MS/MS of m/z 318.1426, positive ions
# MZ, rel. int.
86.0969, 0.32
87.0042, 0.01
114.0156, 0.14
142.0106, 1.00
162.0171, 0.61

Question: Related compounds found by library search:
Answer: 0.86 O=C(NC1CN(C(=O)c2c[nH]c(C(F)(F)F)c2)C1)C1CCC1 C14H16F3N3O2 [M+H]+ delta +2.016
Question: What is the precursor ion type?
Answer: [M+H]+
Question: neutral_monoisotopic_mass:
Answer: 317.1351
Question: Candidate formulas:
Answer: C14H18F3N3O2 (+0.7 ppm), C12H23F3NO3P (-4.5 ppm), C16H19N3O4 (-7.0 ppm); 40 CHNOPSFCl formulas within 10 ppm
Question: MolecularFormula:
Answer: C14H18F3N3O2
Question: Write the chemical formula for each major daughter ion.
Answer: 162.0171 C6H3F3NO+, 86.0969 C5H12N+
Question: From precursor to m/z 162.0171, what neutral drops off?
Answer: C8H16N2O
Question: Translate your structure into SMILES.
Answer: CC(NC(=O)c1c[nH]c(C(F)(F)F)c1)C(=O)N1CCCCC1
Question: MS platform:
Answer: Bruker timsTOF Pro 2
Question: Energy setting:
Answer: 60 eV
Question: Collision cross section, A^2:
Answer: 172.4
